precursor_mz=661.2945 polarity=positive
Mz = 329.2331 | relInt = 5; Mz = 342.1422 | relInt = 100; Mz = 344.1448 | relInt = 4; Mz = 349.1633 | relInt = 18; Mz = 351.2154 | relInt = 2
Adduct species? [2M+Na]+
Proposed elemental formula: C16H21N3O4
Which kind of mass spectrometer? Bruker timsTOF Pro 2
Which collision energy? 40 eV
Collision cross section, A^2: 258.4
